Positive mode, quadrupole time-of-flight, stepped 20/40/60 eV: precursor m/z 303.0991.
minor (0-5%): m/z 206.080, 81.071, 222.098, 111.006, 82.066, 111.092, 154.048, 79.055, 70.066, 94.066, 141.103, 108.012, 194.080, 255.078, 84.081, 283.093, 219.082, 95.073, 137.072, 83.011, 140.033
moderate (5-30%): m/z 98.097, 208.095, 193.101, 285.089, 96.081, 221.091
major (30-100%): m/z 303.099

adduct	[M+H]+
formula	C10H17F3N2O3S
fragments	285.089 C10H16F3N2O2S+, 221.091 C9H12F3N2O+, 208.095 C9H13F3NO+, 206.080 C9H11F3NO+, 193.101 C7H17N2O2S+, 98.097 C6H12N+, 96.081 C6H10N+, 81.071 C6H9+
smiles	CS(=O)(=O)NCC1CCCN(C(=O)CC(F)(F)F)C1
